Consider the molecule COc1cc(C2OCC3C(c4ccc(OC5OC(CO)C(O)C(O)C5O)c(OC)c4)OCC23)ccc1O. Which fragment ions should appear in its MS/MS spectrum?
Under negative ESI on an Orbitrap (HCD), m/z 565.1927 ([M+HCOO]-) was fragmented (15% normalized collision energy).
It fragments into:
|mz|height [%]|ion|
|---|---|---|
|161.046|8|C6H9O5-|
|357.132|100|C20H21O6-|
|519.185|7|C26H31O11-|
